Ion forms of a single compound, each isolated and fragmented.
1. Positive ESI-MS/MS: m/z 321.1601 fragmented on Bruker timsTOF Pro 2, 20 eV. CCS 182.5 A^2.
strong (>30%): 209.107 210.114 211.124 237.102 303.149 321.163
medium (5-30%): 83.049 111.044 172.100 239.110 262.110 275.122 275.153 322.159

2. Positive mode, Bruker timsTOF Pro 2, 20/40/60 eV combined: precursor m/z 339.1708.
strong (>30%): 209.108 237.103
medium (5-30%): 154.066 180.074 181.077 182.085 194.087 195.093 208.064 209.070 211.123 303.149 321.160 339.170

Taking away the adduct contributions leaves 338.1634 from 321.1601 as [M+H-H2O]+, 338.1635 from 339.1708 as [M+H]+.
Q: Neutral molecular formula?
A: C20H22N2O3
Q: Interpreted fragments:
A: from the [M+H]+ precursor, 303.149 C20H19N2O+; 237.103 C15H13N2O+; 211.123 C14H15N2+; 209.108 C14H13N2+; 181.077 C12H9N2+
Q: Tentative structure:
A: CCn1c2ccccc2c2cc(NC(=O)C(O)C3(O)CCC3)ccc21
Q: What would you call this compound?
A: N-(9-ethyl-9H-carbazol-3-yl)-2-hydroxy-2-(1-hydroxycyclobutyl)acetamide
